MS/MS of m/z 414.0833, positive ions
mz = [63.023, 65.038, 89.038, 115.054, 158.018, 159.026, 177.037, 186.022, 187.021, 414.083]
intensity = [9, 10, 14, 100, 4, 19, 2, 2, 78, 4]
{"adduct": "[M+H]+", "formula": "C21H19NO4S2", "smiles": "COc1ccc(S(=O)(=O)C2CN(C(=O)c3ccc(-c4cccs4)cc3)C2)cc1", "instrument": "Orbitrap ID-X, MSn scans merged into one pseudo-MS2", "collision_energy": "stepped or merged NCE 20/30/40/60"}
